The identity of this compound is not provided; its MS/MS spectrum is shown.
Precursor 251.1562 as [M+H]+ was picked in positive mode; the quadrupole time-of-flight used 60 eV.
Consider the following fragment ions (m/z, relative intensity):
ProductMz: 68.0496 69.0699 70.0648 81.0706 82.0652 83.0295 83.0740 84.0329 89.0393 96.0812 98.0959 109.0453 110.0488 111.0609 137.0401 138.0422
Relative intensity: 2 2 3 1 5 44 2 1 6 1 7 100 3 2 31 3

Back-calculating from [M+H]+, 251.1562 - 1.0073 yields a neutral mass of 250.1489 Da.
Candidates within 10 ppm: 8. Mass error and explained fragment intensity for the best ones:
C11H20F2N2O2 -1.4 ppm, 16%
C14H19FN2O +3.1 ppm, 98%
C17H18N2 +7.7 ppm, 28%
C7H16F2N8 +9.3 ppm, 47%
Fragment-based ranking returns C14H19FN2O; error = +3.1 ppm, RDBE = 6.
Interpreting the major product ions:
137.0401 C8H6FO+, loss of C6H14N2
109.0453 C7H6F+, loss of C7H14N2O; fluorobenzyl
98.0959 C6H12N+, loss of C8H8FNO
82.0652 C5H8N+, loss of C9H12FNO
70.0648 C4H8N+, loss of C10H12FNO
Cleaved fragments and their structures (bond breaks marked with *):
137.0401 *C(=O)c1cc(C)ccc1F
109.0453 *c1cc(C)ccc1F
98.0959 *C1CCNCC1C
82.0652 *C1CCNCC1*
Everything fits 2-fluoro-5-methyl-N-(3-methylpiperidin-4-yl)benzamide, C14H19FN2O, SMILES Cc1ccc(F)c(C(=O)NC2CCNCC2C)c1.
